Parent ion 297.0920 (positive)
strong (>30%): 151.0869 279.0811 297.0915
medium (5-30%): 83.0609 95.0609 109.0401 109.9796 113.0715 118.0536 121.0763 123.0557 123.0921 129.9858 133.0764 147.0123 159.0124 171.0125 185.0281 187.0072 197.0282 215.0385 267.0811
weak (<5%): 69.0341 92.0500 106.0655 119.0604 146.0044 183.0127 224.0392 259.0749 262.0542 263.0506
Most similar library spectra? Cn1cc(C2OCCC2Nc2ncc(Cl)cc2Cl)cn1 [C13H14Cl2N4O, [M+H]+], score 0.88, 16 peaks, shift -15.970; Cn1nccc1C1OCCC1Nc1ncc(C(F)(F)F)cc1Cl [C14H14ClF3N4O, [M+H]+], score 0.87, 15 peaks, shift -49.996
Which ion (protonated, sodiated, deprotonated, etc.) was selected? [M+H]+
Formula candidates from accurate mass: C11H21O5PS (0.0 ppm), C14H12N6S (+1.0 ppm), C13H14ClFN4O (+2.4 ppm), C10H17F5O2S (-7.5 ppm), C14H9FN6O (+8.6 ppm); 47 CHNOPSFCl formulas within 10 ppm
What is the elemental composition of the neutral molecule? C13H14ClFN4O
Proposed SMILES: Cn1nccc1C1OCCC1Nc1ncc(Cl)cc1F
MS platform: Bruker timsTOF Pro 2
Which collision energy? 20/40/60 eV combined
Collision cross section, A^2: 166.2
